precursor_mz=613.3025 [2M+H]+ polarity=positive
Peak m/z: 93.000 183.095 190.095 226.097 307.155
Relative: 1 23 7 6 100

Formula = C18H18N4O
Smiles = Cn1cccc1C(=O)N1CCc2c(cnn2-c2ccccc2)C1
Instrument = Bruker timsTOF Pro 2
Collision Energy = 40 eV
Ccs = 256.4
